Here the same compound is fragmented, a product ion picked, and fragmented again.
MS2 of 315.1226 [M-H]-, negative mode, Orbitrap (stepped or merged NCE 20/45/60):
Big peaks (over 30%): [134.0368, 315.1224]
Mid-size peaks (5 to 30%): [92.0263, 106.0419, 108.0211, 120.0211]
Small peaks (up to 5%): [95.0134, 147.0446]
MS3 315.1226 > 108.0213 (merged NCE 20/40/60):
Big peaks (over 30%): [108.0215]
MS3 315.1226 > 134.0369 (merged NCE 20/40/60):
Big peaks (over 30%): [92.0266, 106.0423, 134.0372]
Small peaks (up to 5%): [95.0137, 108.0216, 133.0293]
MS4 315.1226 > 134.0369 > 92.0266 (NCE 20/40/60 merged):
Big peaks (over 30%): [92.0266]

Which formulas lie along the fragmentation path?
C18H19O5- -(C10H13O3)-> C8H6O2- -(C2H2O)-> C6H4O-
Formula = C18H20O5
Class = Chalcones and dihydrochalcones
Np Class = Shikimates and Phenylpropanoids > Flavonoids
Smiles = c1cc(O)ccc1C(=O)CCc1c(OC)cc(OC)cc1OC
Name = Loureirin B
